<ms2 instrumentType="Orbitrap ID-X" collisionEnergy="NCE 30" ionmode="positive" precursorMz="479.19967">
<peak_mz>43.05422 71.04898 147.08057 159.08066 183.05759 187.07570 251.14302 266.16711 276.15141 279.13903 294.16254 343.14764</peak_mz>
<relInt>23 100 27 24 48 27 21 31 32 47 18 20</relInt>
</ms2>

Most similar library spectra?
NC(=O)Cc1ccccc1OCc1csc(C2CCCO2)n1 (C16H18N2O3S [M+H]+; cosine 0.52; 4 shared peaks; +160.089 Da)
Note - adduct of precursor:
[M+H]+
Give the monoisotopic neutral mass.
478.1922
Top-ranked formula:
C26H32ClFO5
Which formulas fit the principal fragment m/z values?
279.13903 C16H20FO3+, 183.05759 C10H12ClO+, 71.04898 C4H7O+
Loss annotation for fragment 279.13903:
C10H13ClO2
Canonical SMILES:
CCCC(=O)OC1(C(=O)CCl)C(C)CC2C3CCC4=CC(=O)C=CC4(C)C3(F)C(=O)CC21C
Best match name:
clobetasone butyrate
